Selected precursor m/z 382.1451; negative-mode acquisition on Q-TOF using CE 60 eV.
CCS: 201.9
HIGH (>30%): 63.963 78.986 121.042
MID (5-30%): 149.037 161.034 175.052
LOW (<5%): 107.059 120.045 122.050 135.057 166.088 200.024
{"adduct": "[M-H]-", "formula": "C17H25N3O5S", "smiles": "c1cc(NC(=O)C(C)NC(=O)C2CCCC2)cc(OC)c1NS(C)(=O)=O", "name": "2-(cyclopentylformamido)-N-(4-methanesulfonamido-3-methoxyphenyl)propanamide"}
